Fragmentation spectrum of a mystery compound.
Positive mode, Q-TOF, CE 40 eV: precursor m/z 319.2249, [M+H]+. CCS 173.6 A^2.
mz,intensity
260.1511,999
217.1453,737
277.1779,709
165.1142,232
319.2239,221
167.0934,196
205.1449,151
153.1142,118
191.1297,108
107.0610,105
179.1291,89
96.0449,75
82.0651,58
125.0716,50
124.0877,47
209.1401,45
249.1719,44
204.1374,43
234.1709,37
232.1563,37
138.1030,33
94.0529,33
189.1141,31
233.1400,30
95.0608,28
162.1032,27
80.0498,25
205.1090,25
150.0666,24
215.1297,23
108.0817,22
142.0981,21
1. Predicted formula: C16H26N6O
2. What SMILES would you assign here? CCc1nnc(N2CCC3C(C2)NC(=O)N3C(C)C)nc1CC
3. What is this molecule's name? (3aR,7aS)-5-(5,6-diethyl-1,2,4-triazin-3-yl)-1-(propan-2-yl)-octahydro-1H-imidazo[4,5-c]pyridin-2-one
